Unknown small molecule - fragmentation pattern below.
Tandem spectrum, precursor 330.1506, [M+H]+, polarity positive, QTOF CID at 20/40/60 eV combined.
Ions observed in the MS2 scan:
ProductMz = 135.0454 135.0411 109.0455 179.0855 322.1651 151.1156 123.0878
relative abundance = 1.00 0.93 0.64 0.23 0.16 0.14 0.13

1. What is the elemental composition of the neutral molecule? C19H20FNO3
2. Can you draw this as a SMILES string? O=C(NC1(c2cccc(F)c2)CCOCC1)c1occ2c1CCC2
